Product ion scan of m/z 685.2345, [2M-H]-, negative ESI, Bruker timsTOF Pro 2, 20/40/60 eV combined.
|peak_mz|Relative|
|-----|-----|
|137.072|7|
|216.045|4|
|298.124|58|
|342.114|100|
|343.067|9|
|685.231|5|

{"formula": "C14H21N3O5S", "smiles": "CCC1C(C(=O)O)CCN1S(=O)(=O)c1cnn(C2CCOC2)c1"}
